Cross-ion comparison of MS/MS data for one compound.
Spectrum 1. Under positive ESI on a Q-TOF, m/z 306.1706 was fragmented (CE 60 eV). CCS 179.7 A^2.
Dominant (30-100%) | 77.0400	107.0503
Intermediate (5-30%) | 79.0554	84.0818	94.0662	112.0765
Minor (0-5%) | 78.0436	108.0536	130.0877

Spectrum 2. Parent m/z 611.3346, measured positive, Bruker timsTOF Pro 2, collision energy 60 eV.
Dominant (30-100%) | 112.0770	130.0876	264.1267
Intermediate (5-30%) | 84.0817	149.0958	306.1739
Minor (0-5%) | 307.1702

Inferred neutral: 305.1633 from 306.1706 as [M+H]+; 305.1637 from 611.3346 as [2M+H]+
Formula	C17H23NO4
Fragments	from the [2M+H]+ precursor, 306.1739 C17H24NO4+; 264.1267 C14H18NO4+; 149.0958 C10H13O+; 130.0876 C6H12NO2+; 112.0770 C6H10NO+
Name	1-{2-[3-(propan-2-yloxy)phenyl]acetyl}piperidine-4-carboxylic acid
Smiles	c1ccc(CC(=O)N2CCC(C(=O)O)CC2)cc1OC(C)C
